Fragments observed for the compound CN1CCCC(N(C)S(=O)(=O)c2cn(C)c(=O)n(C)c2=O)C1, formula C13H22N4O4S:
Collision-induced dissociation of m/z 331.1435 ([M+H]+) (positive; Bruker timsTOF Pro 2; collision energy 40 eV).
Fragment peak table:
strong (>30%): 98.0972 [C6H12N+]
medium (5-30%): 70.0659 [C4H8N+] 96.0815 [C6H10N+]
